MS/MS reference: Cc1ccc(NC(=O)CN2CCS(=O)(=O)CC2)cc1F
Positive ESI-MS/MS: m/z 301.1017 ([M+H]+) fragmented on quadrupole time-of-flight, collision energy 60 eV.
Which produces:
strong (>30%): 82.0658 [C5H8N+] 148.0433 [C5H10NO2S+]
medium (5-30%): 83.0725 [C5H9N+] 120.0114 [C3H6NO2S+] 150.0391
weak (<5%): 86.0597 [C4H8NO+] 104.0169 [C3H6NOS+]
